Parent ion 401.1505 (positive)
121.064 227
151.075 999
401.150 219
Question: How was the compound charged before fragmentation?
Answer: [M+Na]+
Question: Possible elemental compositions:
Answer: C19H26N2O4S (-0.1 ppm), C17H28F2N2OS2 (+0.4 ppm), C19H32ClFS2 (-1.4 ppm); 54 CHNOPSFCl formulas within 5 ppm
Question: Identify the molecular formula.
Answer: C19H26N2O4S
Question: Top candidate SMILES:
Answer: CC(C)CCn1ccc2c(OCC(=O)NC3CCS(=O)(=O)C3)cccc21
Question: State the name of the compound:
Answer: EiM08-38392
Question: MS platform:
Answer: Orbitrap ID-X
Question: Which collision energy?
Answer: NCE 20/30/60 merged
